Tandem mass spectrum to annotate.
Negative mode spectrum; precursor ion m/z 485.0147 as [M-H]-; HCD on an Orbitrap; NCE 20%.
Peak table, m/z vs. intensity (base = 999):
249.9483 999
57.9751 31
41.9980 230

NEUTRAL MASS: 486.0223
FRAGMENTS: 249.9483 C5H5IN3O-; 57.9751 CNS-; 41.9980 CNO-
FORMULA: C17H19IN4O3S
GROUPS: ester, amide, aniline nitrogen, benzene ring, pyrazole
SMILES: c1nn(C)c(C(=O)NC(=S)Nc2ccc(C(=O)OCCCC)cc2)c1I
